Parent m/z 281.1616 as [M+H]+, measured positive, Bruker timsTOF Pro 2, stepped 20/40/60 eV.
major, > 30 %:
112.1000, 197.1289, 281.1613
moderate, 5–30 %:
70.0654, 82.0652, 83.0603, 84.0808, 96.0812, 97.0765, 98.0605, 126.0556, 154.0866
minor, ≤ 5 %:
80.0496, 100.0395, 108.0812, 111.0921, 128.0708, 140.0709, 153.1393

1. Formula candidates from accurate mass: C13H20N4O3 (+2.8 ppm), C13H28O2S2 (+4.5 ppm), C12H24O7 (+7.6 ppm), C10H24N4O3S (-9.2 ppm); 12 CHNOPSFCl formulas within 10 ppm
2. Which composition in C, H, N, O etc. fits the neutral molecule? C13H20N4O3
3. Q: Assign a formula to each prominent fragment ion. 197.1289 C10H17N2O2+, 154.0866 C8H12NO2+, 126.0556 C6H8NO2+, 112.1000 C6H12N2+, 82.0652 C5H8N+
4. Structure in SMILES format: Cc1nc(CN2CCCN(C3CCOC3=O)CC2)no1
5. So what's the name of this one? 3-{4-[(5-methyl-1,2,4-oxadiazol-3-yl)methyl]-1,4-diazepan-1-yl}oxolan-2-one
